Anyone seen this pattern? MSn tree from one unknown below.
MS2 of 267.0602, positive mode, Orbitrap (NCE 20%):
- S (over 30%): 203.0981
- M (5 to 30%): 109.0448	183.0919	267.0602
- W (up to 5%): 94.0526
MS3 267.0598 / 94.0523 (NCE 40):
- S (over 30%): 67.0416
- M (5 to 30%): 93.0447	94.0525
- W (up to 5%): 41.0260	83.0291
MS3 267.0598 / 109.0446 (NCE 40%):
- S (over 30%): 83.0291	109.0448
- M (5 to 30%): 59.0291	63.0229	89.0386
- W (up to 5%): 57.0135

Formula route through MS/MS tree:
C12H12FN2O2S+, minus C7H6FO2S gives C5H6N2+
C12H12FN2O2S+, minus C5H6N2O2S gives C7H6F+
Ionization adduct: [M+H]+. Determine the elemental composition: C12H11FN2O2S. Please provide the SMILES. O=S(=O)(Cc1ccc(F)cc1)Nc1cccnc1.
